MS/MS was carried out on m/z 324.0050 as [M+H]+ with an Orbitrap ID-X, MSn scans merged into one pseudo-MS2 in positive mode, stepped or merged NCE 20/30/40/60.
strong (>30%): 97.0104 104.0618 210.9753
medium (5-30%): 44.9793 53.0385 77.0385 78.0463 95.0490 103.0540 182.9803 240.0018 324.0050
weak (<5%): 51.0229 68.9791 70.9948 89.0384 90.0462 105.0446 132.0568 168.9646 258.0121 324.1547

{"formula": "C14H14BrNOS", "fragments": "210.9753 C9H8BrO+, 104.0618 C8H8+, 97.0104 C5H5S+", "smiles": "O=C(CCc1ccccc1Br)NCc1ccsc1"}
